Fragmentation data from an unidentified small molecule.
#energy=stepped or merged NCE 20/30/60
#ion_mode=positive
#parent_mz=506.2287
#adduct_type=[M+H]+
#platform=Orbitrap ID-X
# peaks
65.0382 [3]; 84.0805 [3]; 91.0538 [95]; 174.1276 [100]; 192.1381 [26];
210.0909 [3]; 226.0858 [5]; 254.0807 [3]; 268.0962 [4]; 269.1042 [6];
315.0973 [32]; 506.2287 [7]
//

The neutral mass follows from [M+H]+ as 506.2287 - 1.0073 = 505.2214 Da.
We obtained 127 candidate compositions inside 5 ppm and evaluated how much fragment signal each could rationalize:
C28H31N3O6 +0.3 ppm, 100%
C27H37FNO3PS -0.3 ppm, 100%
C19H33F2N9OS2 -0.7 ppm, 99%
C26H33F2N3O3S +0.7 ppm, 100%
C21H31N9O4S -1.1 ppm, 100%
Tied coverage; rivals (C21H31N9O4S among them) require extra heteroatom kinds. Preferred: C28H31N3O6, +0.3 ppm, RDBE 15.
Fragments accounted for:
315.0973 C16H15N2O5+, loss of C12H17NO
269.1042 C16H15NO3+, loss of C12H17N2O3
268.0962 C16H14NO3+, loss of C12H18N2O3
254.0807 C15H12NO3+, loss of C13H20N2O3
226.0858 C14H12NO2+, loss of C14H20N2O4
192.1381 C12H18NO+, loss of C16H14N2O5
174.1276 C12H16N+, loss of C16H16N2O6
91.0538 C7H7+, loss of C21H25N3O6; benzyl/tropylium
Fragment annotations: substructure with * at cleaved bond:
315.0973 *C(=O)C1=C(C)NC(C)=C(C(=O)OC)C1c1cccc([N+](=O)[O-])c1
269.1042 *C(=O)C1=C(C)NC(C)=C(C(=O)OC)C1c1cccc(*)c1
268.0962 *C(=O)C1=C(C)NC(C)=C(C(=O)OC)C1c1cccc(*)c1
192.1381 *OC1CCCN(Cc2ccccc2)C1
To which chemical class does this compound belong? Benzylpiperidines
Name: Benidipine; Formula: C28H31N3O6; SMILES: O(C)C(=O)C1=C(C)NC(C)=C(C(=O)OC2CCCN(Cc3ccccc3)C2)C1c1cccc([N+](=O)[O-])c1
